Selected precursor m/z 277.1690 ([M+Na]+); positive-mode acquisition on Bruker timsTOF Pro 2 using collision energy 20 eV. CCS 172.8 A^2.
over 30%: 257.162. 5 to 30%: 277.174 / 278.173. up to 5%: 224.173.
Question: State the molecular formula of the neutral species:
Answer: C14H23FN2O
Question: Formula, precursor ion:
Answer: C14H23FN2NaO+
Question: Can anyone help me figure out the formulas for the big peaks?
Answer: 257.162 C14H22N2NaO+
Question: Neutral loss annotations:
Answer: FH (hydrogen fluoride) to 257.162
Question: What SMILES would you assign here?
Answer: CC1(F)CCN(C(=O)C2CC3CC(N)C3C2)CC1
